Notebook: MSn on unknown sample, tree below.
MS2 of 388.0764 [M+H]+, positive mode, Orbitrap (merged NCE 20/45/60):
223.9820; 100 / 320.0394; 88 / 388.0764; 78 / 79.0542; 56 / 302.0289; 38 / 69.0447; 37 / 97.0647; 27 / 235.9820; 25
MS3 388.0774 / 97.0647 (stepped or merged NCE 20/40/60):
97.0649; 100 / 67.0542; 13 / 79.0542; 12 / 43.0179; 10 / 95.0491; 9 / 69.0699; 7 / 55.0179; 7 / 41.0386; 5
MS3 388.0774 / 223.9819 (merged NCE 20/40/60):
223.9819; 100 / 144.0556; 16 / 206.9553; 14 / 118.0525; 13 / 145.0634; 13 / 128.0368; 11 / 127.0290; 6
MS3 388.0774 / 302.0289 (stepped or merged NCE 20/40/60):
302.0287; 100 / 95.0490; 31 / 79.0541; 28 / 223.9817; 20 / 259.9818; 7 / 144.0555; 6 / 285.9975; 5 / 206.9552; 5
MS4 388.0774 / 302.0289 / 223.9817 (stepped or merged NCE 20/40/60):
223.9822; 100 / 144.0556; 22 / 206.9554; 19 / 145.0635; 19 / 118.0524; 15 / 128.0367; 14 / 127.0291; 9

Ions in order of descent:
C17H19BrN5O+, minus C11H10BrN5 gives C6H9O+
C17H19BrN5O+, minus C9H12N2O gives C8H7BrN3+
C17H19BrN5O+, minus C3H6N2O gives C14H13BrN3+, minus C6H6 gives C8H7BrN3+
formula	C17H18BrN5O
smiles	C1C(Cn2ccnc2)CC(O)C1Nc1nccc2c(Br)cncc12
